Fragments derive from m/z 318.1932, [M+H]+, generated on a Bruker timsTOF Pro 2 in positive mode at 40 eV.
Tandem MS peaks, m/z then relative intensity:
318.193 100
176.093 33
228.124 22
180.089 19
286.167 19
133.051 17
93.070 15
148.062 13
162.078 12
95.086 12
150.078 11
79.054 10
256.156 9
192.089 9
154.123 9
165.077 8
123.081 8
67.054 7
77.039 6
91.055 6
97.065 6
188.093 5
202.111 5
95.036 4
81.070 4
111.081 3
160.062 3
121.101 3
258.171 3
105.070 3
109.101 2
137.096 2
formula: C16H23N5O2
smiles: COCc1cc(N2CCCC3(CCCOC3)C2)n2ncnc2n1
